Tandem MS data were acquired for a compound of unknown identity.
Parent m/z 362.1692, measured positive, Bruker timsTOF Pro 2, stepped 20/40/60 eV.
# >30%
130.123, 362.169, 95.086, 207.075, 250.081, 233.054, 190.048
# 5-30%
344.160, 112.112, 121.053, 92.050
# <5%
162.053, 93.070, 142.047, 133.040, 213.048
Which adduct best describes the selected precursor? [M+H]+
Based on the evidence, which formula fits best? C16H22F3N3O3
Moieties: alcohol; urea; pyridine; trifluoromethyl
Tentative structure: O=C(NCc1ccnc(OCC(F)(F)F)c1)NC1CCCCC1CO
